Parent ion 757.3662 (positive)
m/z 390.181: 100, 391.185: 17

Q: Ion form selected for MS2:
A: [2M+Na]+
Q: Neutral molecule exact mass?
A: 367.1896
Q: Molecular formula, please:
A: C21H25N3O3
Q: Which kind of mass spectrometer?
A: Bruker timsTOF Pro 2
Q: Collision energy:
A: 20/40/60 eV combined
Q: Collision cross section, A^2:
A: 265.6
